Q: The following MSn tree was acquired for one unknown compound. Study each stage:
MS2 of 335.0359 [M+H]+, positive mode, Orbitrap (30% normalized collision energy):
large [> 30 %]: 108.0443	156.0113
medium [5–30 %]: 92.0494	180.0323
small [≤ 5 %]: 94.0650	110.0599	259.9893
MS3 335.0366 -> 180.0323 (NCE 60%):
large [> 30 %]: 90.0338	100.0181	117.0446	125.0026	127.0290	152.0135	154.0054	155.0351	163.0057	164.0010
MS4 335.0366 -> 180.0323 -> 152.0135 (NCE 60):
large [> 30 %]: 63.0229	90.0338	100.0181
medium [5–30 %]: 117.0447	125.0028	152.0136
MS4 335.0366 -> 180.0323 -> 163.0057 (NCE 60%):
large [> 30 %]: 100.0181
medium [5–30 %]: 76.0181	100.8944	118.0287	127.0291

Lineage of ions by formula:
C14H12ClN4O2S+ -(C6H5NO2S)-> C8H7ClN3+ -(CH2N)-> C7H5ClN2+
C14H12ClN4O2S+ -(C6H5NO2S)-> C8H7ClN3+ -(H3N)-> C8H4ClN2+
Question: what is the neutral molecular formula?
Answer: C14H11ClN4O2S
Question: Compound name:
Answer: Chlorsulfaquinoxaline
Question: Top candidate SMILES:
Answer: c12cccc(Cl)c1ncc(NS(=O)(=O)c1ccc(N)cc1)n2
